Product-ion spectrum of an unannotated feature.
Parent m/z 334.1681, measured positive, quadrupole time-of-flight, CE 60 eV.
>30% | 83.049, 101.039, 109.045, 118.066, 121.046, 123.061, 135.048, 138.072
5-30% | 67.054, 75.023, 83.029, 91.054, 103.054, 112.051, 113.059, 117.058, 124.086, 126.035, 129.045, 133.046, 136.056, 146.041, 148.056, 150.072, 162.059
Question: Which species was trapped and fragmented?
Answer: [M+H]+
Question: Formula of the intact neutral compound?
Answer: C16H20FN5O2
Question: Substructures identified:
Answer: amide, benzene ring, aryl fluoride
Question: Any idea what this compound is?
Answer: 3-(3-fluorophenyl)-2-(5-methyl-1H-1,2,3,4-tetrazol-1-yl)-N-[(oxolan-3-yl)methyl]propanamide
Question: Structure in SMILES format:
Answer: Cc1nnnn1C(Cc1cccc(F)c1)C(=O)NCC1CCOC1
